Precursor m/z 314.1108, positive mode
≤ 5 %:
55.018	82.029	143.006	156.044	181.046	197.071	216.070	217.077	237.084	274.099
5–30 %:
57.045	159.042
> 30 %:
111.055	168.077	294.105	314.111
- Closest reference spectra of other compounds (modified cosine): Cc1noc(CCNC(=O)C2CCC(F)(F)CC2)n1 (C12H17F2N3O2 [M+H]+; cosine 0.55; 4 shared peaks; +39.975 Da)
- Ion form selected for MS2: [M+H]+
- What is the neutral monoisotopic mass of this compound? 313.1038
- Candidate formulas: C14H14F3N3O2 (-0.9 ppm), C11H21ClFN3O2S (+2.6 ppm), C17H16FN3S (-4.4 ppm); 26 CHNOPSFCl formulas within 5 ppm
- Give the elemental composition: C14H14F3N3O2
- Assign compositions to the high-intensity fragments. 294.105 C14H14F2N3O2+, 274.099 C14H13FN3O2+, 168.077 C7H10N3O2+, 159.042 C8H6F3+, 111.055 C5H7N2O+
- Which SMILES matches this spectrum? Cn1c(NCc2cccc(C(F)(F)F)c2)cc(=O)n(C)c1=O
- Which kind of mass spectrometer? Orbitrap ID-X
- CE: stepped or merged NCE 20/45/60
